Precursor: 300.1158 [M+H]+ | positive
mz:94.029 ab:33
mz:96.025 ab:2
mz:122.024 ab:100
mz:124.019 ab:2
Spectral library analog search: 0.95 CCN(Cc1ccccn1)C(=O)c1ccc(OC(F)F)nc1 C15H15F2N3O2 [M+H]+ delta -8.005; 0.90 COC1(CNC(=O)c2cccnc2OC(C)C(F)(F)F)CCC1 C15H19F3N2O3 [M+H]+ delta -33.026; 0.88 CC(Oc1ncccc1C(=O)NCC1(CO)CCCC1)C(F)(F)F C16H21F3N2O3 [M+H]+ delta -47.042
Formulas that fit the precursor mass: C13H15F2N3O3 (+1.3 ppm), C11H17F4N3S (+2.0 ppm), C9H22N3O4PS (+5.5 ppm); 30 CHNOPSFCl formulas within 10 ppm
Elemental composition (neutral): C13H15F2N3O3
Inferred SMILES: CCN(C(=O)c1ccc(OC(F)F)nc1)C1CCNC1=O
Instrument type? Bruker timsTOF Pro 2
CE: 60 eV
Collision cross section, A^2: 166.2
